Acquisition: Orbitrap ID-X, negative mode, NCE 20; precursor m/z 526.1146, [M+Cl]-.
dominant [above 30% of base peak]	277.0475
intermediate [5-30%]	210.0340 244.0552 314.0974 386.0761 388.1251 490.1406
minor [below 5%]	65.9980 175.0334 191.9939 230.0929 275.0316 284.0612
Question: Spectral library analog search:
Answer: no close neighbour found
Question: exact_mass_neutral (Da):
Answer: 491.1450
Question: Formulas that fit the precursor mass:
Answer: C25H25N5O2S2 (+0.5 ppm), C28H24F2NO3P (-2.0 ppm), C13H25F3N9O4PS (+2.5 ppm), C16H32Cl2N5O6P (-3.1 ppm); 181 CHNOPSFCl formulas within 5 ppm
Question: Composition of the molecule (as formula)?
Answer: C25H25N5O2S2
Question: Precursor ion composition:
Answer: C25H25ClN5O2S2-
Question: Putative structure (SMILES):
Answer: CCC(Sc1nc(=O)cc(N)n1CCc1ccccc1)C(=O)Nc1nc(-c2ccccc2)cs1
